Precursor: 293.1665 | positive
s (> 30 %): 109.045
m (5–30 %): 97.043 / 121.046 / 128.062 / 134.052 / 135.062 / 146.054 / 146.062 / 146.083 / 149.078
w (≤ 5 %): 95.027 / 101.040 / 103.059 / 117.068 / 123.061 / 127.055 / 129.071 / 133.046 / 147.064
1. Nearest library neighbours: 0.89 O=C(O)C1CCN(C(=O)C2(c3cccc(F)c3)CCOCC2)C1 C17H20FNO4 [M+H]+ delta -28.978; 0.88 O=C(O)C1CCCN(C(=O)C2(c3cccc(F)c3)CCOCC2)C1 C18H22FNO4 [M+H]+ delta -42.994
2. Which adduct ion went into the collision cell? [M+H]+
3. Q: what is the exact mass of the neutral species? 292.1587
4. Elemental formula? C16H21FN2O2
5. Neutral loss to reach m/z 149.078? C6H12N2O2
6. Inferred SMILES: O=C(N1CCC(N)C1)C1(c2cccc(F)c2)CCOCC1
7. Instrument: Bruker timsTOF Pro 2
8. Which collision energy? 60 eV
9. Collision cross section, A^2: 162.2
